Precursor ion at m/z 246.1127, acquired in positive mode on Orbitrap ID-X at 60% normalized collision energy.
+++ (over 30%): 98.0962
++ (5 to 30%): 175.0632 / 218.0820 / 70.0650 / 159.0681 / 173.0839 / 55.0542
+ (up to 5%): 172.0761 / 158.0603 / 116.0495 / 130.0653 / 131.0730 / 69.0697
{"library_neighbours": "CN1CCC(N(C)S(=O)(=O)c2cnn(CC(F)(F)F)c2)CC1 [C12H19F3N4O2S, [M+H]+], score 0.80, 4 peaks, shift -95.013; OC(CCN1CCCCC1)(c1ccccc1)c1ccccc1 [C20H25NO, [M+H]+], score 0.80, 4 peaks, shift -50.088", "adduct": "[M]+", "formula": "C14H16NO3+", "precursor_ion": "C14H16NO3+", "fragments": "218.0820 C12H12NO3+; 175.0632 C10H9NO2+; 173.0839 C11H11NO+; 172.0761 C11H10NO+; 159.0681 C10H9NO+; 158.0603 C10H8NO+; 116.0495 C8H6N+", "smiles": "[n+]1(CC(=O)OCC)cccc2cc(OC)ccc21"}
